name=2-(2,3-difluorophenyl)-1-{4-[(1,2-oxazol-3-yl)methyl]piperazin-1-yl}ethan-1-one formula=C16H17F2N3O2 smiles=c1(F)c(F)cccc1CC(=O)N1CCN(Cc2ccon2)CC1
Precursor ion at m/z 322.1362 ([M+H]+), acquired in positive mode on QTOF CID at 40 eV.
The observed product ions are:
major: 99.0920 [C5H11N2+],127.0357 [C7H5F2+]
moderate: 70.0655 [C4H8N+],84.0684 [C4H8N2+],125.0710 [C6H9N2O+],168.1135 [C8H14N3O+],198.0729 [C10H10F2NO+],224.0888 [C12H12F2NO+],253.1153 [C13H15F2N2O+]
minor: 82.0656 [C5H8N+],153.0509,279.0942 [C14H13F2N2O2+]
